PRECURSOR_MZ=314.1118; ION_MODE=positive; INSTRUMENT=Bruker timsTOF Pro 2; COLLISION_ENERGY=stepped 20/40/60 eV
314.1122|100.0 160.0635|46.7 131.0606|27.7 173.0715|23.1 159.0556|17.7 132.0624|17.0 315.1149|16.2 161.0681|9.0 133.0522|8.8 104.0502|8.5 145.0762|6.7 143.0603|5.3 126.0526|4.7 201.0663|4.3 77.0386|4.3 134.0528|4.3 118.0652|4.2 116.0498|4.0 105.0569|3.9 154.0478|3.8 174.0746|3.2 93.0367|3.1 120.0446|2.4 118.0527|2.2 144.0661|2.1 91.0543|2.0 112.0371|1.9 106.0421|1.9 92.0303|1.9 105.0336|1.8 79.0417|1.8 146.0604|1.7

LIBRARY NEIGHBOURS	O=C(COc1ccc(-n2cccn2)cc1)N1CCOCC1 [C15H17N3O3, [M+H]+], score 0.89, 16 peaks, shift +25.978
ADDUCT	[M+H]+
FORMULA	C14H14F3N3O2
FRAGMENTS	173.0715 C10H9N2O+; 160.0635 C9H8N2O+; 159.0556 C9H7N2O+; 133.0522 C8H7NO+; 131.0606 C8H7N2+
DIAGNOSTIC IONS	77.0386 = phenyl
SMILES	CN(CC(F)(F)F)C(=O)COc1ccc(-n2cccn2)cc1
